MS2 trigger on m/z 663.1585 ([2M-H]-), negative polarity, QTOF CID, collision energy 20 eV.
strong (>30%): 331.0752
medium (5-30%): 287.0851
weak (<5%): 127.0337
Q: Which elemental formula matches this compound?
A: C16H16N2O4S
Q: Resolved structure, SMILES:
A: c12ccccc1C(C(=O)NCCc1nc(C(=O)O)cs1)CCO2
